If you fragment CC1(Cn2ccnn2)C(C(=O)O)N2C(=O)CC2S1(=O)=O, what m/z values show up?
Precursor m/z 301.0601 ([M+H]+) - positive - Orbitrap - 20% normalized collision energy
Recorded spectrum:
- Abundant (30-100%): 168.0653 [C8H10NO3+] 207.0764 70.0396 [C2H4N3+] 163.0863 122.0597 [C7H8NO+] 140.0703 [C7H10NO2+] 188.0375 [C7H10NO3S+] 301.0607 [C10H13N4O5S+] 94.0648 96.0804
- Less abundant (5-30%): 99.0437 [C5H7O2+] 74.0055
